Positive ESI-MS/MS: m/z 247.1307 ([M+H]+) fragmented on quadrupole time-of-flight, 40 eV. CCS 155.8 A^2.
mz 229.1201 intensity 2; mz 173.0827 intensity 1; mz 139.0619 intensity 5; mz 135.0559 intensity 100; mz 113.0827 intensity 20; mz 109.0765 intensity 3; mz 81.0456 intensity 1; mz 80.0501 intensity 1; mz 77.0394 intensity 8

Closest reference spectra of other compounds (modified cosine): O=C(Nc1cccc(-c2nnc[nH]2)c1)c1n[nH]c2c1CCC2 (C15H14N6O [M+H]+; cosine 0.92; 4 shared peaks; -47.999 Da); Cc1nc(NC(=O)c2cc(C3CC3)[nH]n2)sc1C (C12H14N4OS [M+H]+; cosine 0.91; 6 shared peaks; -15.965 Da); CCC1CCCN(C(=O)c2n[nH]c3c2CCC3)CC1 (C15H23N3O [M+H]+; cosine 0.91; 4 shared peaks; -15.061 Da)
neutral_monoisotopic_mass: 246.1229
Anyone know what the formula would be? C11H14N6O
Which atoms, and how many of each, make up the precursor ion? C11H15N6O+
Report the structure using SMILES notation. c12[nH]nc(C(=O)Nc3nc(C)nn3C)c1CCC2
